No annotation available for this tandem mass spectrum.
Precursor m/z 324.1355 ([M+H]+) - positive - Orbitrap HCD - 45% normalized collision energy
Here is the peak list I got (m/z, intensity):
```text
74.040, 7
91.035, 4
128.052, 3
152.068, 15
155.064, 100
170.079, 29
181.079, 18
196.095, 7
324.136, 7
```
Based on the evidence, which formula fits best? C13H20F3N3OS
Structure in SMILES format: CCc1cnc(N2CCN(CC(C)(O)C(F)(F)F)CC2)s1
